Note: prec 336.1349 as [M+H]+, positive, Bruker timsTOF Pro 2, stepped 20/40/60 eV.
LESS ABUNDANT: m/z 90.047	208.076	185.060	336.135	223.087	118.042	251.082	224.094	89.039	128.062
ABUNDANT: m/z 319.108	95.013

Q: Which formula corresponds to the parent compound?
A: C19H17N3O3
Q: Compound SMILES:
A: c1cc(NC(=O)c2cccc(CN)c2)ccc1NC(=O)c1ccco1
